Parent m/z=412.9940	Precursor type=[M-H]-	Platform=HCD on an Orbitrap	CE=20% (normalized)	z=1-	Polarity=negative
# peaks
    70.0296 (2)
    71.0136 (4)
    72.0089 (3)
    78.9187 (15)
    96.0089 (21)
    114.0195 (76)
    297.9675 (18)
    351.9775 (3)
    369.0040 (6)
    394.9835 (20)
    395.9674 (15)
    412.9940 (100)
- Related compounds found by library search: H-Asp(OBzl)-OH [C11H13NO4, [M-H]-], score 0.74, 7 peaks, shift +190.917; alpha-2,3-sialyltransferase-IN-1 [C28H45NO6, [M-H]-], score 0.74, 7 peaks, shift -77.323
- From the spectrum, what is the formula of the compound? C16H13BrF2N2O4
- What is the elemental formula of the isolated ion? C16H12BrF2N2O4-
- Characteristic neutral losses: H3N (ammonia) to 395.9674, H2O (water) to 394.9835, CO2 (carbon dioxide) to 369.0040
- Give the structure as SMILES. NC(CC(=O)Nc1ccc(Oc2cc(F)c(F)cc2Br)cc1)C(=O)O
